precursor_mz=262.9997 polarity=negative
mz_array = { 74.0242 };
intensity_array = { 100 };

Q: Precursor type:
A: [M+Cl]-
Q: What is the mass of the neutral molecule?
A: 228.0302
Q: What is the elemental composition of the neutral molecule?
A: C9H9ClN2O3
Q: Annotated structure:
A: C(NC(=O)Nc1cccc(Cl)c1)C(=O)O
Q: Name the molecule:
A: 2-{[(3-chlorophenyl)carbamoyl]amino}acetic acid
Q: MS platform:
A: Orbitrap ID-X
Q: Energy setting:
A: NCE 60%
